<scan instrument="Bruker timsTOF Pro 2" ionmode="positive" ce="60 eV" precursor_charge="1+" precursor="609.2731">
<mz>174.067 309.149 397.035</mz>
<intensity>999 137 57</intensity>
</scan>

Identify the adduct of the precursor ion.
[2M+H]+
Top-ranked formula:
C18H16N4O
Precursor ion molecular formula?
C36H33N8O2+
Annotated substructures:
amide; benzene ring; pyrazole; pyrimidine; alkyne
Deduced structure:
C#Cc1cccc(CNC(=O)c2cnn3c(C)cc(C)nc23)c1
